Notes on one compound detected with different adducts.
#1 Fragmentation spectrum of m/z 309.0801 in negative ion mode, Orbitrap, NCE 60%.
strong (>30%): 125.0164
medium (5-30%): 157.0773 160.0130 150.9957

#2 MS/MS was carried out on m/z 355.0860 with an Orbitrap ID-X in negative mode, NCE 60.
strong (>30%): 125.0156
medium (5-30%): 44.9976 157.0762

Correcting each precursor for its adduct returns 310.0874 from 309.0801 as [M-H]-, 310.0878 from 355.0860 as [M+HCOO]-.
Elemental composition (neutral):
C18H15ClN2O
Inferred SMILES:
Cc1ccc2c(NC(=O)Cc3ccc(Cl)cc3)cccc2n1
